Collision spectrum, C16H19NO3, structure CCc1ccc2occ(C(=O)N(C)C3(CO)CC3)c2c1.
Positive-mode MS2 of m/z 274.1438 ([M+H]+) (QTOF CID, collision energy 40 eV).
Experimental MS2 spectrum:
productMz = { 91.0561, 115.0551, 117.0707, 130.0423, 158.0370, 173.0605 };
h = { 3, 8, 3, 8, 4, 100 };
CCS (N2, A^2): 165.1
